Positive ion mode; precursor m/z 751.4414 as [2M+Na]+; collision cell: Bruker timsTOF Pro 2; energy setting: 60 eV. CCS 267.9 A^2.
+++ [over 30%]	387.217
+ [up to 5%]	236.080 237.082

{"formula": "C22H28N4O", "smiles": "Cc1cc(NC(=O)N2CC3CC4CC(C3)CC2C4)n(Cc2ccccc2)n1"}
